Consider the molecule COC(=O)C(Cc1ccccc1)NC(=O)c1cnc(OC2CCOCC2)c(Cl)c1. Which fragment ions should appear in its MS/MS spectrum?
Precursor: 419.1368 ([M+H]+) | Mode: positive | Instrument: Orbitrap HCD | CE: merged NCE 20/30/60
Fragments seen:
+++, > 30 % | 155.9844 [C6H3ClNO2+] 240.0422 [C11H11ClNO3+] 335.0792 [C16H16ClN2O4+]
++, 5–30 % | 120.0806 [C8H10N+] 275.0587 [C14H12ClN2O2+] 359.1150 [C19H20ClN2O3+]
+, ≤ 5 % | 85.0645 [C5H9O+] 146.0002
